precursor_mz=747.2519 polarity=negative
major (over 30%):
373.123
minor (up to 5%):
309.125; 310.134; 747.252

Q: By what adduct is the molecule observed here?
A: [2M-H]-
Q: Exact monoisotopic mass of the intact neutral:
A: 374.1300
Q: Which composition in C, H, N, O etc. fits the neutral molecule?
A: C19H22N2O4S
Q: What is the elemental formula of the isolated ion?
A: C38H43N4O8S2-
Q: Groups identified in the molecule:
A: amide, phenol, benzene ring
Q: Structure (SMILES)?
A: CS(=O)Cc1ccc(CNC(=O)CNC(=O)Cc2ccc(O)cc2)cc1
Q: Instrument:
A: Bruker timsTOF Pro 2
Q: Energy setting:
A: 20 eV
Q: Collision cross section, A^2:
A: 249.0
